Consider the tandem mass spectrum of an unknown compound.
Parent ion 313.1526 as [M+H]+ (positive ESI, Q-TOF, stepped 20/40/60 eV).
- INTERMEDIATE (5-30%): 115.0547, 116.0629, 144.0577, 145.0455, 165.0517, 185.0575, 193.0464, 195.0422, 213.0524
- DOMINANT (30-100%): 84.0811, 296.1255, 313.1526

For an [M+H]+ ion, the uncharged species has mass 313.1526 - 1.0073 = 312.1453 Da.
The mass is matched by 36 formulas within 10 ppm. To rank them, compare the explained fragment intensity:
C16H19F3N2O +1.2 ppm, 100%
C11H25N2O6P +1.0 ppm, 93%
C13H26ClFN2OS +4.8 ppm, 89%
C12H26FN2O2PS +5.3 ppm, 85%
C14H16N8O +2.0 ppm, 84%
Note: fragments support C16H19F3N2O best. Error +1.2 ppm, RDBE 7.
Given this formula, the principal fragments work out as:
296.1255 C16H17F3NO+, loss of ammonia (H3N)
195.0422 C11H6F3+, loss of C5H14N2O
193.0464 C11H7F2O+, loss of C5H13FN2
144.0577 C10H8O+, loss of C6H12F3N2
84.0811 C5H10N+, loss of C11H10F3NO
For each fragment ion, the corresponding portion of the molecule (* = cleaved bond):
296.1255 *CC1CCCN1C(=O)C1CC1c1cccc(C(F)(F)F)c1
144.0577 *C(=O)C1CC1c1cccc(*)c1
Hence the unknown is NCC1CCCN1C(=O)C1CC1c1cccc(C(F)(F)F)c1, corresponding to C16H19F3N2O.
